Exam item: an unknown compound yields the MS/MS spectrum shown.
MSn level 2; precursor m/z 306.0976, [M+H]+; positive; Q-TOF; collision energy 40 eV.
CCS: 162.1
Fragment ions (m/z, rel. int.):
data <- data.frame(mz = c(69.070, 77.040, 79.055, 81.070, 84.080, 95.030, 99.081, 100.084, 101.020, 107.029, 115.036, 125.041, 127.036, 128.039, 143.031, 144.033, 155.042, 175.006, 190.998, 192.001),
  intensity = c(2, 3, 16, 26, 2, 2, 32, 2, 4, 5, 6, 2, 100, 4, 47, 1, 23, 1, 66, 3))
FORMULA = C13H17F2NO3S
SMILES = Cc1cc(F)c(S(=O)(=O)NCC2CCOCC2)cc1F
